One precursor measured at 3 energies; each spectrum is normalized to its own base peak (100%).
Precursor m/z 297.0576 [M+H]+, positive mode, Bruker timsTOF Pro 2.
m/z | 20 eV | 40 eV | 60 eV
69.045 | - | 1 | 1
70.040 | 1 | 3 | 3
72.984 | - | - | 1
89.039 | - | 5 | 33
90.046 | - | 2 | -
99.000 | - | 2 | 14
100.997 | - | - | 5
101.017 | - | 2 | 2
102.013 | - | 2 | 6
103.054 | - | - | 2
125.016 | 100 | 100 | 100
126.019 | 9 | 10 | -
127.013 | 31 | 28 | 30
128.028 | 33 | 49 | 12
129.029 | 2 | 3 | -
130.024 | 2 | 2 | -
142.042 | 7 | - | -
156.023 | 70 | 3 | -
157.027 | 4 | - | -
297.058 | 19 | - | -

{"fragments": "156.023 C5H6N3OS+; 128.028 C4H6N3S+; 125.016 C7H6Cl+; 89.039 C7H5+", "formula": "C12H13ClN4OS", "smiles": "CC(Sc1nnc[nH]1)C(=O)NCc1ccc(Cl)cc1", "name": "N-[(4-chlorophenyl)methyl]-2-(4H-1,2,4-triazol-3-ylsulfanyl)propanamide"}
